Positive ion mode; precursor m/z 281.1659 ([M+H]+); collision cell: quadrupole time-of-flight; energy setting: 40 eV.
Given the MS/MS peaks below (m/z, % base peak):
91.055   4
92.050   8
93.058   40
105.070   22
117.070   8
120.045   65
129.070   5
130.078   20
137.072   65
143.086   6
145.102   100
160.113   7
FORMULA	C18H20N2O
SMILES	Cc1ccc2c(c1)C(NC(=O)Cc1cccnc1)C(C)C2
